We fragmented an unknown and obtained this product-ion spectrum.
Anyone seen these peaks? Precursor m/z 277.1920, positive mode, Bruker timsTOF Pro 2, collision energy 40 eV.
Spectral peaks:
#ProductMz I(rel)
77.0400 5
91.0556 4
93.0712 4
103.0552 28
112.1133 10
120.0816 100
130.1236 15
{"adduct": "[M+H]+", "formula": "C16H24N2O2", "smiles": "CCC1CN(C(=O)C(N)Cc2ccccc2)CC(C)O1"}
